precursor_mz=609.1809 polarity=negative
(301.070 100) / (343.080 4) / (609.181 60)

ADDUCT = [M-H]-
FORMULA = C28H34O15
CLASS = Flavonoids / Flavonoid glycosides
NP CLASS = Shikimates and Phenylpropanoids > Flavonoids > Flavanones
SMILES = COc1ccc(C2CC(=O)c3c(O)cc(OC4OC(CO)C(O)C(O)C4OC4OC(C)C(O)C(O)C4O)cc3O2)cc1O
NAME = Neohesperidin
MAIN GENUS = Citrus
INSTRUMENT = Orbitrap ID-X
COLLISION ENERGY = NCE 20
